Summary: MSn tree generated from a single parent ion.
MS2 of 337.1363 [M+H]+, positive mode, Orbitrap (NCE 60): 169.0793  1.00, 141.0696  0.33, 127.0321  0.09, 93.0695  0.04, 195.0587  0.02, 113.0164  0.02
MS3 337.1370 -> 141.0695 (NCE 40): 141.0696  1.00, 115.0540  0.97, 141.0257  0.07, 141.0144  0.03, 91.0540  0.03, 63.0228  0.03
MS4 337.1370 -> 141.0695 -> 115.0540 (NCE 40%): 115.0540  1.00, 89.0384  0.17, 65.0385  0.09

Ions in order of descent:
C20H21N2OS+ -(C9H12N2OS)-> C11H9+ -(C2H2)-> C9H7+
Q: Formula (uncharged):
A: C20H20N2OS
Q: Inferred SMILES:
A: CC1CCc2nc(NC(=O)Cc3cccc4ccccc34)sc2C1
